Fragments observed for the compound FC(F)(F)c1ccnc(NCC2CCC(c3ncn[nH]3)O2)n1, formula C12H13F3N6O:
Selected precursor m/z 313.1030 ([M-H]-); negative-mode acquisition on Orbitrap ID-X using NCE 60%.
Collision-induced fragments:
41.014 (6)
68.025 (4)
92.025 (8)
94.041 (6)
96.020 (4)
108.057 (100)
161.034 (3)
162.029 (22)
